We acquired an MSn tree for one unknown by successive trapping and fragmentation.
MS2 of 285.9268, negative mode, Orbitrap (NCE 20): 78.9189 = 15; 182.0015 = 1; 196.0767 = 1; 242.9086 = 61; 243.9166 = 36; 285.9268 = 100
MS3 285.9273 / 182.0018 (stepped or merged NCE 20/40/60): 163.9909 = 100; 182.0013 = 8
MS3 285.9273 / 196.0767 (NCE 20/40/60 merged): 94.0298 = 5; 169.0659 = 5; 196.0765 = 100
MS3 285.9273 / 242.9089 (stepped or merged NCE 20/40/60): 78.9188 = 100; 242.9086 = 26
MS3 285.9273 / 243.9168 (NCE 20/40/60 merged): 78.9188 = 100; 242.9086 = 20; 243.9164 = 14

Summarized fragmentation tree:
C10H6BrClNO2-, minus C2H3O gives C8H3BrClNO-
C10H6BrClNO2-, minus C2H2O gives C8H4BrClNO-
adduct: [M-H]-
formula: C10H7BrClNO2
class: Indoles
smiles: CC(=O)Oc1c[nH]c2ccc(Br)c(Cl)c12
